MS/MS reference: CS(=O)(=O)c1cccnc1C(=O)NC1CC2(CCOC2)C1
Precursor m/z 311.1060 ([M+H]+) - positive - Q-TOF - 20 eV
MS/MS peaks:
67.055,8 (C5H7+)
77.039,6 (C6H5+)
81.071,5 (C6H9+)
83.086,2 (C6H11+)
91.055,8 (C7H7+)
93.071,41 (C7H9+)
111.081,12 (C7H11O+)
184.007,74 (C7H6NO3S+)
201.033,55 (C7H9N2O3S+)
213.034,5 (C8H9N2O3S+)
281.096,5 (C13H17N2O3S+)
311.107,100 (C14H19N2O4S+)
